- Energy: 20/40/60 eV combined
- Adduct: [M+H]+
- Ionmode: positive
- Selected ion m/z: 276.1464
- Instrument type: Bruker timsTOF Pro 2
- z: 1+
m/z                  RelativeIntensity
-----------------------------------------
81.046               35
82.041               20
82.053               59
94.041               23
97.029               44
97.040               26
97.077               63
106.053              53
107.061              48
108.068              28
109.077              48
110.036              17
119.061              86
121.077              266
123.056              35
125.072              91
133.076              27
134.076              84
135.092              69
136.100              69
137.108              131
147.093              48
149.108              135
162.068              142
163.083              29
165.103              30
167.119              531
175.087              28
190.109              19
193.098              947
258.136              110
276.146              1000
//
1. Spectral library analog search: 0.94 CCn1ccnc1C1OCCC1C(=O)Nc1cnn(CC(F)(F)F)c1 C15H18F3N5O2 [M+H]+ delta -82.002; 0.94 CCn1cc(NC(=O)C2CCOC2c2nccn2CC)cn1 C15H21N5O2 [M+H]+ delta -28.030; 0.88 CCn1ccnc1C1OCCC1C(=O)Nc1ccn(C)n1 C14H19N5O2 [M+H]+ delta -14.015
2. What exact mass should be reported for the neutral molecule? 275.1382
3. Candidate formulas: C10H18FN5O3 (-0.9 ppm), C13H17N5O2 (+3.3 ppm), C13H25NOS2 (+5.0 ppm), C10H21N5O2S (-9.0 ppm); 13 CHNOPSFCl formulas within 10 ppm
4. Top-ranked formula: C13H17N5O2
5. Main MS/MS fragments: 258.136 C13H16N5O+, 193.098 C10H13N2O2+, 167.119 C9H15N2O+, 162.068 C8H8N3O+, 149.108 C9H13N2+, 137.108 C8H13N2+, 125.072 C6H9N2O+, 121.077 C7H9N2+
6. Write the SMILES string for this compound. n1ccn(CC)c1C1OCCC1C(=O)Nc1cn[nH]c1
